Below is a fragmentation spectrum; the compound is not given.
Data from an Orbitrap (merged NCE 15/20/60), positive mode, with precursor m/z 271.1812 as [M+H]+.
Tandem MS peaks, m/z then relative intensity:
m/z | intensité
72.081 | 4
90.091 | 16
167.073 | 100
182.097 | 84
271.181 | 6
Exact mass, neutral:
270.1732
What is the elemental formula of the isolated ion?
C17H23N2O+
Peak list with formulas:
182.097 C13H12N+, 167.073 C12H9N+, 90.091 C4H12NO+
Q: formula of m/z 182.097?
C13H12N+
Proposed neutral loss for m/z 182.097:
C4H11NO
Top-ranked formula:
C17H22N2O
How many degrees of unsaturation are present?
8
So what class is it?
Benzene and substituted derivatives / Benzylethers
Q: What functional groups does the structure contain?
tertiary amine; benzene ring; pyridine
Elucidated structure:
CN(C)CCOC(C)(c1ccccc1)c1ccccn1
Compound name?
UNII-WC177DTO9Q
